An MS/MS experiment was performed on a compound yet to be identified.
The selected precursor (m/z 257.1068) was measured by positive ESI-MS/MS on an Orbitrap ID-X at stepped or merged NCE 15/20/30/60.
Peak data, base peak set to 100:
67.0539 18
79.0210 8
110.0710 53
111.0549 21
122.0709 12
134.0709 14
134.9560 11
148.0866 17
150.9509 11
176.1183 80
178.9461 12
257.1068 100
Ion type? [M+H]+
What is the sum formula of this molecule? C10H16N4O2S
Structure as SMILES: Cc1cnc(NCC2(S(N)(=O)=O)CCC2)nc1
